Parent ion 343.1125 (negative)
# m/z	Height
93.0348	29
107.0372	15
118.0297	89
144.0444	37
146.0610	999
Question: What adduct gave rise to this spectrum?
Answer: [M-H]-
Question: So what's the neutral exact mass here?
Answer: 344.1195
Question: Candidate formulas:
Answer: C18H20N2O3S (+0.9 ppm), C11H26ClN4O2PS (-1.4 ppm), C15H19ClF2N4O (-5.1 ppm); 81 CHNOPSFCl formulas within 10 ppm
Question: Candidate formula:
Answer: C18H20N2O3S
Question: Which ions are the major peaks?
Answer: 146.0610 C9H8NO-; 144.0444 C9H6NO-; 118.0297 C7H4NO-
Question: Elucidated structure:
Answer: Cc1cccc(CS(=O)(=O)NCC(C)c2nc3ccccc3o2)c1
Question: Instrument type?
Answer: Bruker timsTOF Pro 2
Question: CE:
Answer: 40 eV
Question: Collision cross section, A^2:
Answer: 187.5
